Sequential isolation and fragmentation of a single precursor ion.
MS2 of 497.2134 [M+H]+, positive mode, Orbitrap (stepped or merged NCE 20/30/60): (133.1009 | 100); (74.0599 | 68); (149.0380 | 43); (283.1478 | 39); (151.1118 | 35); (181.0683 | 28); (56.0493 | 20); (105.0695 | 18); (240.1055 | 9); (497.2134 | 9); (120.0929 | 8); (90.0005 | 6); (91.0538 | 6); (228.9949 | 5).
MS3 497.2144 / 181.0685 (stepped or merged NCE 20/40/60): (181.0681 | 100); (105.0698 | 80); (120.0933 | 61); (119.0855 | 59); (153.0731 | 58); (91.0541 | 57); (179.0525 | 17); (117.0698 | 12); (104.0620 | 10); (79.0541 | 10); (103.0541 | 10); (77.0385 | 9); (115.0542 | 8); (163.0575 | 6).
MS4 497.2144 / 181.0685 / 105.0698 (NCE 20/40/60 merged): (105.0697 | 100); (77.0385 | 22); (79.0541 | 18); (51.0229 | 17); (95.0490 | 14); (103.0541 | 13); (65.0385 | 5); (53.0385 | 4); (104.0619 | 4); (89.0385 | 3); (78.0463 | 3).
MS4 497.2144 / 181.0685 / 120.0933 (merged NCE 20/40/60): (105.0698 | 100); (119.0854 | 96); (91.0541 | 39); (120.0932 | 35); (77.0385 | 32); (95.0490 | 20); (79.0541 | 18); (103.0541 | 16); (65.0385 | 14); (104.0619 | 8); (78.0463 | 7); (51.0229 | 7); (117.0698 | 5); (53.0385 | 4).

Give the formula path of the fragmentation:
C24H37N2O5S2+, minus C14H24N2O4S gives C10H13OS+, minus CHOS gives C9H12+
{"formula": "C24H36N2O5S2", "smiles": "OCCN(CCNS(=O)(=O)c1c(C)c(C)cc(C)c1C)S(=O)(=O)c1c(C)c(C)cc(C)c1C"}
